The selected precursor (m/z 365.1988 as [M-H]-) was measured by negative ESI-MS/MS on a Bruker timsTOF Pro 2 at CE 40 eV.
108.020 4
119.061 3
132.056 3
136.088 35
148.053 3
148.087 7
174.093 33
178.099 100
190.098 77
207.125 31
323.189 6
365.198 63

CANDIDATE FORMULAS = C21H26N4O2 (+1.4 ppm), C21H31FO2S (+8.7 ppm), C9H23F5N10 (+9.1 ppm), C18H27F5N2 (-9.2 ppm); 42 CHNOPSFCl formulas within 10 ppm
FORMULA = C21H26N4O2
FRAGMENTS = 323.189 C19H23N4O-, 207.125 C10H15N4O-, 190.098 C10H12N3O-, 178.099 C9H12N3O-, 174.093 C11H12NO-, 148.087 C8H10N3-, 136.088 C7H10N3-, 108.020 C4H2N3O-
SMILES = C1CCCc2ccc(C(=O)N3CCCC(c4n[nH]cc4NC(C)=O)C3)cc21
